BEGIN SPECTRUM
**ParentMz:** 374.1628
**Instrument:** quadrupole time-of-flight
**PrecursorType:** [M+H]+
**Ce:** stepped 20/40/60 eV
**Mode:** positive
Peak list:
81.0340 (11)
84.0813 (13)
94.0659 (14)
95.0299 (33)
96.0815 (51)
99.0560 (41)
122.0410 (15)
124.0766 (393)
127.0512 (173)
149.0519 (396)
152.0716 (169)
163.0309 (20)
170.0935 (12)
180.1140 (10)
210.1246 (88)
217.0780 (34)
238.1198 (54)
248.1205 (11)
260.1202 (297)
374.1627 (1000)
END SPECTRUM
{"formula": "C18H20FN5O3", "smiles": "O=C(CN1CCCC(c2nc(-c3ccc(F)cc3)no2)C1)N1CCNC1=O", "name": "1-(2-{3-[3-(4-fluorophenyl)-1,2,4-oxadiazol-5-yl]piperidin-1-yl}acetyl)imidazolidin-2-one"}
